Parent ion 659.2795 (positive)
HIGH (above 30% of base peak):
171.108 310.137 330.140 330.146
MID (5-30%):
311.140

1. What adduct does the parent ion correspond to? [2M+H]+
2. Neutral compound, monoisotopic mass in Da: 329.1351
3. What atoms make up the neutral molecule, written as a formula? C15H18F3N3O2
4. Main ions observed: 310.137 C15H18F2N3O2+
5. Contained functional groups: methoxy; urea; pyridine; pyrrolidine; trifluoromethyl
6. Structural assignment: COc1ccc(NC(=O)N2CCC(C3CC3)C2)c(C(F)(F)F)n1
7. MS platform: Bruker timsTOF Pro 2
8. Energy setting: stepped 20/40 eV
9. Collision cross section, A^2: 230.6
